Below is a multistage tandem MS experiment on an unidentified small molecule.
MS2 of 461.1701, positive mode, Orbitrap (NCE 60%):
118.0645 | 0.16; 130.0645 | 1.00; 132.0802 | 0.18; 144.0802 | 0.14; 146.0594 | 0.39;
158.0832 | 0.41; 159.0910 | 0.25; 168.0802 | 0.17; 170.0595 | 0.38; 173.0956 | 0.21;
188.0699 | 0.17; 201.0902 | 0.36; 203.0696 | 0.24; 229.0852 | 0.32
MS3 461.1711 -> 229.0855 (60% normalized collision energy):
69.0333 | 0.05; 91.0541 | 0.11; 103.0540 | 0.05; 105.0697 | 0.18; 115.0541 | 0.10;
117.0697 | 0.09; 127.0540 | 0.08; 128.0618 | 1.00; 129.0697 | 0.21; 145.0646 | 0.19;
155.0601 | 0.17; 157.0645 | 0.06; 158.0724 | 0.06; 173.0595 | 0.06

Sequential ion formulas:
C26H25N2O6+ -(C12H12N2O3)-> C14H13O3+
Adduct	[M+H]+
Formula	C26H24N2O6
Class	Organic acids and derivatives > Carboxylic acids and derivatives
Smiles	CC(Oc1ccc2c3c(c(=O)oc2c1)CCC3)C(=O)NC(Cc1c[nH]c2ccccc12)C(=O)O
Name	EiM07-17155
